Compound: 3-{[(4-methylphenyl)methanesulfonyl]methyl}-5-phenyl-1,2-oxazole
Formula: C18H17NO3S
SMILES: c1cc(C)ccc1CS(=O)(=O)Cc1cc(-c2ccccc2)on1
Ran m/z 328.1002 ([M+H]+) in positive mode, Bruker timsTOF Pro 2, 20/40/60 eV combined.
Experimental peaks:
105.0703:100[C8H9+] 77.0386:9[C6H5+] 79.0544:9[C6H7+] 103.0548:7[C8H7+] 263.1303:3
Collision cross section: 170.9
